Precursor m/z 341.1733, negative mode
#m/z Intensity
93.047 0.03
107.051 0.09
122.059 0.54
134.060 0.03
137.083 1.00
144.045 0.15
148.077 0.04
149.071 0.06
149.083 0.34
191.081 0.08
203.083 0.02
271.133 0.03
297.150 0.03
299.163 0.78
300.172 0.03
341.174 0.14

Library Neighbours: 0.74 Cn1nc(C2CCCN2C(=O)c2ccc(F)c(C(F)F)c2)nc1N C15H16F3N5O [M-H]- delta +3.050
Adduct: [M-H]-
Formula: C17H22N6O2
Fragments: 299.163 C15H19N6O-; 149.083 C7H9N4-; 137.083 C6H9N4-
Smiles: CC(=O)NCc1cccc(C(=O)N2CCCC2c2nc(N)n(C)n2)c1
Instrument: Bruker timsTOF Pro 2
Collision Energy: 40 eV
Ccs: 177.9
